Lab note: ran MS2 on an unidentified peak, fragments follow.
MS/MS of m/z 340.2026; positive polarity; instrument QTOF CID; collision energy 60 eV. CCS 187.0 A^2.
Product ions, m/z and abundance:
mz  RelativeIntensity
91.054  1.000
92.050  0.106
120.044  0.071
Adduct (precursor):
[M+H]+
Give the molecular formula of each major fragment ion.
120.044 C7H6NO+, 92.050 C6H6N+, 91.054 C7H7+
Note: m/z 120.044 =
C7H6NO+
Precursor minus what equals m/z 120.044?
C13H20N2O
Do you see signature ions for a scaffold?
91.054 = benzyl/tropylium
Candidate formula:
C20H25N3O2
Rings/DBs:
10
Compound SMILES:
Cc1ccc(C(=O)NC(C)C2CN(Cc3ccccc3)CCO2)cn1
